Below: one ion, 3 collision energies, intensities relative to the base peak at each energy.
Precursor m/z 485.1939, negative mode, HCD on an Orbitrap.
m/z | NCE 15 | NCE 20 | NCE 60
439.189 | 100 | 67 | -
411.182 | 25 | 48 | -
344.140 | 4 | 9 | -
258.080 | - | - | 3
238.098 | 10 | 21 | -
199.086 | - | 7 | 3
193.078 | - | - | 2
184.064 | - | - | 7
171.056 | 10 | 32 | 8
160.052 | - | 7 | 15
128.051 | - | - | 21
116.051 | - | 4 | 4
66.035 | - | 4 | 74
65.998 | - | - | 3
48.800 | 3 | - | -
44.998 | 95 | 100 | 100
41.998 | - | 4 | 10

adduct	[M+HCOO]-
fragments	439.189 C25H23N6O2-, 160.052 C8H6N3O-, 128.051 C9H6N-, 66.035 C4H4N-, 41.998 CNO-
formula	C25H24N6O2
smiles	c1(C(=O)NCCc2c[nH]c3ccc(OC)cc23)nnn(Cc2ccccc2)c1-n1cccc1
